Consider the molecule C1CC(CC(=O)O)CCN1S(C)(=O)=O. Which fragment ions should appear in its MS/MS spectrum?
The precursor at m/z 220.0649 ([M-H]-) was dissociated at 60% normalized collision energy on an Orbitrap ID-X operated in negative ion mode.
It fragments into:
> 30 %: m/z 63.9619 78.9854 93.9963
5–30 %: m/z 64.9697 78.9728 142.0867
